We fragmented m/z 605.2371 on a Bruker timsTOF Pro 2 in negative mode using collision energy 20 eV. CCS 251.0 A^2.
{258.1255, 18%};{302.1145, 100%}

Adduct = [2M-H]-
Formula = C15H17N3O4
Smiles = Cc1ncc(C(=O)NCc2ccc(C(=O)O)o2)c(C(C)C)n1
Name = 5-({[2-methyl-4-(propan-2-yl)pyrimidin-5-yl]formamido}methyl)furan-2-carboxylic acid
